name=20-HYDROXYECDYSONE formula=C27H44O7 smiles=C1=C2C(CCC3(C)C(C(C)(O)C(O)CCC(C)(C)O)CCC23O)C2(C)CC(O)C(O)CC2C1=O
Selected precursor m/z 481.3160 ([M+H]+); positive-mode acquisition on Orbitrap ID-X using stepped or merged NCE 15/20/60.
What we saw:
over 30%: 445.2963	371.2231	165.1276	145.1007	107.0854	105.0699	81.0697	69.0697
